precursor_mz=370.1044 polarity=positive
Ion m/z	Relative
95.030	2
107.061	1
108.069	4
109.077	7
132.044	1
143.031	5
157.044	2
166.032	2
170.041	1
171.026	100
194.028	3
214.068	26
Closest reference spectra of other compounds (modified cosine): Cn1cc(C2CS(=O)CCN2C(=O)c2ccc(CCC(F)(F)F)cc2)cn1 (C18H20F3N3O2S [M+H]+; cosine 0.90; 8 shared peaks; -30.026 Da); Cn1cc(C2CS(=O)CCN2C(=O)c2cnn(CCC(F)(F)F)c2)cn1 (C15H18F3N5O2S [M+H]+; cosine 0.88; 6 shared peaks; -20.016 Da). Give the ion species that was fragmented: [M+H]+. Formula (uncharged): C16H17F2N3O3S. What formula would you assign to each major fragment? 214.068 C10H10F2NO2+, 171.026 C8H5F2O2+, 109.077 C6H9N2+. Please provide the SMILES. Cn1cc(C2CS(=O)CCN2C(=O)c2cccc(OC(F)F)c2)cn1. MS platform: Bruker timsTOF Pro 2. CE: 40 eV.
